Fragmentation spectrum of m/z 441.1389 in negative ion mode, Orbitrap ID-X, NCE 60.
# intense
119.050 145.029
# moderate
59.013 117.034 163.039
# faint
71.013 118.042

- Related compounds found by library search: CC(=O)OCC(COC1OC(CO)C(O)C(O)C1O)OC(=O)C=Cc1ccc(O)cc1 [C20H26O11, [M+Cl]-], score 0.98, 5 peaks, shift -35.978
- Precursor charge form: [M-H]-
- Which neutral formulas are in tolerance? C19H21F3N4O5 (-0.5 ppm), C20H22F4N4OS (+2.6 ppm), C20H26O11 (-3.0 ppm), C18H24F5N2O3P (+3.9 ppm), C12H26F4N6O3S2 (+4.0 ppm); 125 CHNOPSFCl formulas within 5 ppm
- Assigned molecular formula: C20H26O11
- Likely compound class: Lipids and lipid-like molecules > Glycerolipids
- Annotated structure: CC(=O)OCC(COC(=O)C=Cc1ccc(O)cc1)OC1OC(CO)C(O)C(O)C1O
- Known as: Regaloside B
